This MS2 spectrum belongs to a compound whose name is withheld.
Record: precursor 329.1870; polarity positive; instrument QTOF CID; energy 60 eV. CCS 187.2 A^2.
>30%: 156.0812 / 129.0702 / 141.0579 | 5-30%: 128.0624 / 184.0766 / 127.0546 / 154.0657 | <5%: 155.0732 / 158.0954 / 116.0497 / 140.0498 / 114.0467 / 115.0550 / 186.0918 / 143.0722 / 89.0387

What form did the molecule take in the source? [M+H]+. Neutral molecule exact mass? 328.1787. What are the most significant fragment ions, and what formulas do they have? 184.0766 C12H10NO+, 156.0812 C11H10N+, 141.0579 C10H7N+. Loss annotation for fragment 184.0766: C7H15NO2. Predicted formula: C19H24N2O3. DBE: 9. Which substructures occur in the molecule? ester; amide; methoxy; benzene ring; pyridine. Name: methyl 2-[(2,6-dimethylquinolin-3-yl)formamido]-4-methylpentanoate. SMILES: COC(=O)C(CC(C)C)NC(=O)c1cc2cc(C)ccc2nc1C.
